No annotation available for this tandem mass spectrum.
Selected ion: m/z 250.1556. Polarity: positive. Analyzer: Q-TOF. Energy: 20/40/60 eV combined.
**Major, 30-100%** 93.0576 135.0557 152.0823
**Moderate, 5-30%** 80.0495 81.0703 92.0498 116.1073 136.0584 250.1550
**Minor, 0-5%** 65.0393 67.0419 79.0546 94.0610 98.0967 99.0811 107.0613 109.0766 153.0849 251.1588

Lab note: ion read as [M+H]+, so M = 250.1556 - 1.0073 = 249.1483 Da.
5 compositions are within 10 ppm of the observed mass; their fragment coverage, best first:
C13H19N3O2 +2.4 ppm, 95%
C8H20ClN7 +5.8 ppm, 54%
C10H20FN3O3 -2.2 ppm, 14%
C11H24NO3P -4.2 ppm, 12%
Final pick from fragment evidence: C13H19N3O2, at +2.4 ppm, RDBE 6.
Can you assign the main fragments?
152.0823 C7H10N3O+, loss of C6H10O
135.0557 C7H7N2O+, loss of C6H13NO
116.1073 C6H14NO+, loss of C7H6N2O
93.0576 C6H7N+, loss of C7H13N2O2
92.0498 C6H6N+, loss of C7H14N2O2
81.0703 C6H9+, loss of C7H11N3O2
80.0495 C5H6N+, loss of C8H14N2O2
Hit: 3-[1-(hydroxymethyl)cyclopentyl]-1-[(pyridin-3-yl)methyl]urea, C13H19N3O2, O=C(NCc1cccnc1)NC1(CO)CCCC1
